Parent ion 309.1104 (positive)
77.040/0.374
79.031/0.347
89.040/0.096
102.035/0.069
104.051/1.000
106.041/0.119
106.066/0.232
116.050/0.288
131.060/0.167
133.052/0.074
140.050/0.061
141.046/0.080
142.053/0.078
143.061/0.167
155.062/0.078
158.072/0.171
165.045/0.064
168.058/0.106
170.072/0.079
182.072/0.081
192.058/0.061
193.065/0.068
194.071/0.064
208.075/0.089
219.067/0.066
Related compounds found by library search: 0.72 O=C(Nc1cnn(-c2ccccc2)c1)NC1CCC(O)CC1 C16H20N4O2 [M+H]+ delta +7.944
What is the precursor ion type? [M+H]+
Mass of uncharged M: 308.1022
State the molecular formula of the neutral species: C15H12N6O2
Fingerprint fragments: 77.040 = phenyl
Total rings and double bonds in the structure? 13
Assigned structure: NC(=O)c1nccnc1C(=O)Nc1cnn(-c2ccccc2)c1
Which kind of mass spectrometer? Bruker timsTOF Pro 2
CE: 60 eV
CCS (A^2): 173.6
